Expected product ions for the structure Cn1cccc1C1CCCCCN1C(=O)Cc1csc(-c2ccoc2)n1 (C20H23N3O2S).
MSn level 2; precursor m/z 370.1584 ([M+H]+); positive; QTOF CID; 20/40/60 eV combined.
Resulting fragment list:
70.9957 60,
79.0549 31,
81.0705 53,
84.0814 36,
94.0294 26,
94.0657 248,
98.0970 90,
108.0813 139,
120.0813 68,
134.0968 34,
162.1285 999,
164.0169 407,
192.0118 82,
275.0856 44,
289.1011 197,
370.1592 138
Collision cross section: 187.3
